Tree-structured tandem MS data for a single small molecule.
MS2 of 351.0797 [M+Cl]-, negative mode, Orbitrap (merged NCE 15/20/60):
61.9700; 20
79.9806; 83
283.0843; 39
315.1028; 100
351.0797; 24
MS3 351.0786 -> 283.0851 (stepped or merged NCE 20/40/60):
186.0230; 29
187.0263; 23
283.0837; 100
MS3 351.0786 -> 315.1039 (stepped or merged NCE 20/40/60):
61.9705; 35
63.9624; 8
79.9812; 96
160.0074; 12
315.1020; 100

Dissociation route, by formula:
C13H20ClN2O5S- -(ClH)-> C13H19N2O5S-
1. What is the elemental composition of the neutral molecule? C13H20N2O5S
2. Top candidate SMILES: CCC1(NC(=O)c2cc(S(N)(=O)=O)c(C)o2)CCOCC1
